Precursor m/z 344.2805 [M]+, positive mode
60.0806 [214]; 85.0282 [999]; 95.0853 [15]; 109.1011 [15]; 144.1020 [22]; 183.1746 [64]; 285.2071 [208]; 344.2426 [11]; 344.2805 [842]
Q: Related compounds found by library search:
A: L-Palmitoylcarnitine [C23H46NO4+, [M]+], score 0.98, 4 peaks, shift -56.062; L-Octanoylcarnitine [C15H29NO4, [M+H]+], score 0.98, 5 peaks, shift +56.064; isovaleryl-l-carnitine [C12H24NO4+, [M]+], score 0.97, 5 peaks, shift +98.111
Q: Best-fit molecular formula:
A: C19H38NO4+
Q: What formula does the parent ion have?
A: C19H38NO4+
Q: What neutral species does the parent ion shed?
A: C3H9N (trimethylamine) to 285.2071
Q: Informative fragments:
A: 85.0282 = acylcarnitine marker, 60.0806 = protonated trimethylamine
Q: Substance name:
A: Lauroylcarnitine
Q: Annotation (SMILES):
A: C(CC)CCCCCCCCC(=O)OC(CC(=O)O)C[N+](C)(C)C
Q: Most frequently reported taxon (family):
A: Hominidae
Q: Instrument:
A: Orbitrap ID-X
Q: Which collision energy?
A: NCE 20
